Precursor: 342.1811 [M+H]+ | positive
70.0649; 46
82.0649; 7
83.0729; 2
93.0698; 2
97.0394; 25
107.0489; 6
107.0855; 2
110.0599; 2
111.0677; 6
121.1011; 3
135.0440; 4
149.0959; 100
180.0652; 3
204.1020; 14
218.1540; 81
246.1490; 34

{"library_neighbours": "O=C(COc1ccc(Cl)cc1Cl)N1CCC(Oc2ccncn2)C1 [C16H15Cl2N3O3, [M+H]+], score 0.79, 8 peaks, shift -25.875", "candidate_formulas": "C19H23N3O3 (-0.3 ppm), C12H29ClN5O2P (-2.7 ppm), C14H26F3N3OS (-3.1 ppm); 19 CHNOPSFCl formulas within 5 ppm", "formula": "C19H23N3O3", "groups": "amide, benzene ring, pyrrolidine, pyrimidine", "smiles": "CC(C)c1ccc(OCC(=O)N2CCC(Oc3ncccn3)C2)cc1", "instrument": "Orbitrap ID-X", "collision_energy": "NCE 30%"}
